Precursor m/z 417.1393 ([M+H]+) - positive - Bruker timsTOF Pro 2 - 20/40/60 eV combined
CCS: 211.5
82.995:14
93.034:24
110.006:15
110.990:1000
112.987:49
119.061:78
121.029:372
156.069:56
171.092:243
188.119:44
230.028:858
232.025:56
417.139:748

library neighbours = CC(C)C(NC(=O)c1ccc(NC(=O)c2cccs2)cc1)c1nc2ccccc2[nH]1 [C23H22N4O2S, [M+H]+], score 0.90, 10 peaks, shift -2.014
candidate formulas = C24H26Cl2O2 (+2.5 ppm), C15H16F4N8O2 (-2.9 ppm), C23H20N4O2S (+3.2 ppm); 199 CHNOPSFCl formulas within 10 ppm
formula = C23H20N4O2S
smiles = O=C(Nc1ccc(C(=O)N2CCCC2c2nc3ccccc3[nH]2)cc1)c1cccs1
